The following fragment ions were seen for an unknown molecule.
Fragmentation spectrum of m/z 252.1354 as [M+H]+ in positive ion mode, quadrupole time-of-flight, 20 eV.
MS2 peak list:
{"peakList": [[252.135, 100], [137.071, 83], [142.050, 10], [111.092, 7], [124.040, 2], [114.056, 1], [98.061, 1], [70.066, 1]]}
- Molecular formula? C12H17N3O3
- Annotated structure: Cc1nn(C)c(C)c1C(=O)N1CCC(C(=O)O)C1
